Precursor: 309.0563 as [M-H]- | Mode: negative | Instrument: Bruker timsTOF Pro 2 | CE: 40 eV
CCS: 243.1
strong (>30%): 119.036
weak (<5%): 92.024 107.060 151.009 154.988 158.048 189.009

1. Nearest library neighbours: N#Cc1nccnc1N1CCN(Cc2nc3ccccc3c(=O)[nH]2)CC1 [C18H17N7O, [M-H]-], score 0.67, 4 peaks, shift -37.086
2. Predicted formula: C14H10N6OS
3. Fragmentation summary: 151.009 C5H3N4S-; 119.036 C5H3N4-
4. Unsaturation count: 13
5. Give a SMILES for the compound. O=c1[nH]c(CSc2nc3ncccn3n2)nc2ccccc12
